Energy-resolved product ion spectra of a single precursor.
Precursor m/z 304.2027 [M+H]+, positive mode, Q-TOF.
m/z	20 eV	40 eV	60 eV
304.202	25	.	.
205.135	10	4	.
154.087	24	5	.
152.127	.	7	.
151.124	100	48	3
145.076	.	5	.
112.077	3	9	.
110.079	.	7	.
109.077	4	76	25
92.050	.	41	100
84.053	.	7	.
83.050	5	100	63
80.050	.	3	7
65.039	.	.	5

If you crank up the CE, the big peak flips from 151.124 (C9H15N2+) to 92.050 (C6H6N+).
1. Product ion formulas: 154.087 C8H12NO2+; 151.124 C9H15N2+; 109.077 C6H9N2+; 92.050 C6H6N+; 83.050 C5H7O+
2. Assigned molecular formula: C17H25N3O2
3. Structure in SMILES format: C(=O)(NCCC(=O)N(Cc1ccccn1)C(C)C)C1CC1C
